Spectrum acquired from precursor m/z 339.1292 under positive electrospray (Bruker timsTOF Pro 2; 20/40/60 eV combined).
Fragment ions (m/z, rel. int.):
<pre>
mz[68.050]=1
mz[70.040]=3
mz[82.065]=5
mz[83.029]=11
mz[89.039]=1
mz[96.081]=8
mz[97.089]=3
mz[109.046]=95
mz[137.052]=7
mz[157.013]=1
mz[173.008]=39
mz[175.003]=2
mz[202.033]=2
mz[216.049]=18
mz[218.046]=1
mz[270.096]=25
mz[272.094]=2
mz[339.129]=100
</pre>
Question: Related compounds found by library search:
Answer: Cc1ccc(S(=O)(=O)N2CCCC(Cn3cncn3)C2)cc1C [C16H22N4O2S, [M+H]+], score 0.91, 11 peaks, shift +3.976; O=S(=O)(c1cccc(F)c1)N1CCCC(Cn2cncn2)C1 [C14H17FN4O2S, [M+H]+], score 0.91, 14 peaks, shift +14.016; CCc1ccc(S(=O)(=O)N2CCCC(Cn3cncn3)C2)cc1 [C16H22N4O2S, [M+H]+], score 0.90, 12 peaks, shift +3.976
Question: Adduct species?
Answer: [M+H]+
Question: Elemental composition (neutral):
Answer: C15H19FN4O2S
Question: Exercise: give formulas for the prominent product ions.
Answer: 270.096 C13H17FNO2S+, 173.008 C7H6FO2S+, 109.046 C7H6F+
Question: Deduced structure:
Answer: Cc1ccc(S(=O)(=O)N2CCCC(Cn3cncn3)C2)cc1F
